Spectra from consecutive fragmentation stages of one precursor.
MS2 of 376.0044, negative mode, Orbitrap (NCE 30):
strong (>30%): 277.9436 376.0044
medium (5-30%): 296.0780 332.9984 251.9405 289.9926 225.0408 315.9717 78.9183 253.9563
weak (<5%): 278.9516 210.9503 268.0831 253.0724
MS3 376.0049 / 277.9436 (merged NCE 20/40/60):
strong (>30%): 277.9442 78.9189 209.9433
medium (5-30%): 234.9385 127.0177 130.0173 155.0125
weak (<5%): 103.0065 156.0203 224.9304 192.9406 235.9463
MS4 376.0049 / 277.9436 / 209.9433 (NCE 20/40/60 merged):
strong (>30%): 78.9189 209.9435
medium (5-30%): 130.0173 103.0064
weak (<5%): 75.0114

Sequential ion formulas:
C14H11BrN5O3-, minus C5H8NO gives C9H3BrN4O2-, minus C2N2O gives C7H3BrN2O-
{"adduct": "[M-H]-", "formula": "C14H12BrN5O3", "smiles": "N1CC(c2noc(-c3cc(Br)cc4[nH]c(=O)[nH]c34)n2)CCC1=O", "name": "6-bromo-4-[3-(6-oxopiperidin-3-yl)-1,2,4-oxadiazol-5-yl]-2,3-dihydro-1H-1,3-benzodiazol-2-one"}
